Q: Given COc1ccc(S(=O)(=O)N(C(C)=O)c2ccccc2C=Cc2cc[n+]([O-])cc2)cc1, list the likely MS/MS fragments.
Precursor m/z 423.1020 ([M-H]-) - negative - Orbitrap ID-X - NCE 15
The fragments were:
171.0118=114
251.0818=144
381.0902=999
423.1004=235
